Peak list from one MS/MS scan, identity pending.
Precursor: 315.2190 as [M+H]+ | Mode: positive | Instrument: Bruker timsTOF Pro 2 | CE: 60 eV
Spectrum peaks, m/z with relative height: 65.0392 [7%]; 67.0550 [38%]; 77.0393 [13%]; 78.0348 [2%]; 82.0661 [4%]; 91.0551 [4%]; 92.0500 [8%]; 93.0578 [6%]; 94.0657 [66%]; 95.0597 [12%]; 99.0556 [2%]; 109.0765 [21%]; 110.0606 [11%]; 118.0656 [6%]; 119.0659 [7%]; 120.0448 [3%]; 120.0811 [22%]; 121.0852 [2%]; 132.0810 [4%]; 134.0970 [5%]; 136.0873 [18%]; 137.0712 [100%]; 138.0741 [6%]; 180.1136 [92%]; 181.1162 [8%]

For [M+H]+ the neutral molecule weighs 315.2190 - 1.0073 = 314.2117.
A 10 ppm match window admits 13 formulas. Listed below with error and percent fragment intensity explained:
C15H27FN4O2 -0.3 ppm, 89%
C16H31N2O2P -1.9 ppm, 65%
C18H26N4O +3.4 ppm, 90%
C15H30N4OS -7.3 ppm, 87%
Highest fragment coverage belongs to C18H26N4O, which deviates by +3.4 ppm and has RDBE 8.
Explained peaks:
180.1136 C9H14N3O+, loss of C9H13N
137.0712 C7H9N2O+, loss of C11H18N2
136.0873 C7H10N3+, loss of C11H17NO
120.0811 C8H10N+, loss of C10H17N3O
109.0765 C6H9N2+, loss of C12H18N2O
95.0597 C5H7N2+, loss of C13H20N2O
94.0657 C6H8N+, loss of C12H19N3O
77.0393 C6H5+, loss of C12H22N4O; phenyl
67.0550 C5H7+, loss of C13H20N4O
Structural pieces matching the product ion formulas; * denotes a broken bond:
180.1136 *CCNC(=O)N1CCC(C#N)CC1
137.0712 *C(=O)N1CCC(C#N)CC1
109.0765 *N1CCC(C#N)CC1
94.0657 *CCC(C#N)CC*
Spectrum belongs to 4-cyano-N-{2-[ethyl(2-methylphenyl)amino]ethyl}piperidine-1-carboxamide (C18H26N4O); structure given as CCN(CCNC(=O)N1CCC(C#N)CC1)c1ccccc1C.
